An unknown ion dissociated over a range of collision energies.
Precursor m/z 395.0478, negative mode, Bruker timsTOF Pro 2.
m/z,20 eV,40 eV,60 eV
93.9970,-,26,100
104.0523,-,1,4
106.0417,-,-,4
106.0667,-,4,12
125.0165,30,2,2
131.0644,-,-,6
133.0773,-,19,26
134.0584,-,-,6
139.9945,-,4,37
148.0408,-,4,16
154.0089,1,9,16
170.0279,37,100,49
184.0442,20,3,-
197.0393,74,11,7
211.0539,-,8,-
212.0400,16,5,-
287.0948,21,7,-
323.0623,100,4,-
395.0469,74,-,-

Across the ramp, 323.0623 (C15H16ClN2O2S-) is the base peak at the low end and 93.9970 (CH4NO2S-) at the high end.
Question: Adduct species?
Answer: [M-H]-
Question: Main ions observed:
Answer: 323.0623 C15H16ClN2O2S-, 212.0400 C9H10NO3S-, 197.0393 C8H9N2O2S-, 170.0279 C7H8NO2S-, 148.0408 C8H6NO2-, 125.0165 C7H6Cl-, 106.0667 C7H8N-, 93.9970 CH4NO2S-
Question: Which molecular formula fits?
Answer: C17H17ClN2O5S
Question: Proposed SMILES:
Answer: CNS(=O)(=O)c1ccc(C(=O)N(CC(=O)O)Cc2ccc(Cl)cc2)cc1
